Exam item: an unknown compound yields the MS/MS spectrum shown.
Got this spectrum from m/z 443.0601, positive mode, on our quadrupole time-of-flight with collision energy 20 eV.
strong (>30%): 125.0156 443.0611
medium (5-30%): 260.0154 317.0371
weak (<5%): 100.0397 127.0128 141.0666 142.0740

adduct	[M+H]+
precursor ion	C19H21Cl2N2O4S+
fragments	125.0156 C7H6Cl+
formula	C19H20Cl2N2O4S
rdbe	10
groups	amide; sulfonamide; benzene ring; morpholine; aryl chloride
smiles	CN(Cc1ccc(Cl)cc1)C(=O)C1CN(S(=O)(=O)c2ccccc2Cl)CCO1
